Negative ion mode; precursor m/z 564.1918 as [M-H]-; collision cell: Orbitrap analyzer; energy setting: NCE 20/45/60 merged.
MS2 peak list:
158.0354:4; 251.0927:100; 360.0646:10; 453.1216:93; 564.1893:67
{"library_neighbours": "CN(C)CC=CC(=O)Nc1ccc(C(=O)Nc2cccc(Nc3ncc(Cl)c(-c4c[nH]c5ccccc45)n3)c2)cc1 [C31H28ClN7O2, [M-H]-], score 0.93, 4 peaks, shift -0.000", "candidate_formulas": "C31H28ClN7O2 (-0.4 ppm), C27H37FN3O3PS2 (-1.3 ppm), C22H36ClF4N3O5S (-1.7 ppm), C18H40N5O9PS2 (-2.5 ppm), C18H38Cl2F4N5O4P (+2.9 ppm); 258 CHNOPSFCl formulas within 5 ppm", "formula": "C31H28ClN7O2", "precursor_ion": "C31H27ClN7O2-", "fragments": "453.1216 C25H18ClN6O-", "groups": "amide; tertiary amine; aniline nitrogen; benzene ring; indole; pyrimidine; aryl chloride", "smiles": "CN(C)CC=CC(=O)Nc1cccc(C(=O)Nc2cccc(Nc3ncc(Cl)c(-c4c[nH]c5ccccc45)n3)c2)c1", "name": "THZ2"}
